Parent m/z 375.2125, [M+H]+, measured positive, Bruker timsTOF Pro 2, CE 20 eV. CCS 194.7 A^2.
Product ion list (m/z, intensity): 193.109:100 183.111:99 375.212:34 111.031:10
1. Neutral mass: 374.2042
2. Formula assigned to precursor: C16H26F3N6O+
3. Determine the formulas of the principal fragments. 193.109 C9H13N4O+, 183.111 C7H14F3N2+, 111.031 C3H3N4O+
4. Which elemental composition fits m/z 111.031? C3H3N4O+
5. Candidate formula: C16H25F3N6O
6. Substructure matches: tertiary amine; urea; piperazine; trifluoromethyl
7. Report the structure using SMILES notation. N1(CC(F)(F)F)CCN(C(=O)Nc2ncn(C3CCCCC3)n2)CC1C
8. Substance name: N-(1-cyclohexyl-1H-1,2,4-triazol-3-yl)-3-methyl-4-(2,2,2-trifluoroethyl)piperazine-1-carboxamide
